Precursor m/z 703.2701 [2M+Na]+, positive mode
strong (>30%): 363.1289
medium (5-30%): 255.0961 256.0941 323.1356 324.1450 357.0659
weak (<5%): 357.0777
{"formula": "C17H19F3N2O2", "smiles": "CC1(O)CCCN(C(=O)NCC#Cc2cccc(C(F)(F)F)c2)C1", "instrument": "Bruker timsTOF Pro 2", "collision_energy": "40 eV", "ccs": "235.6"}
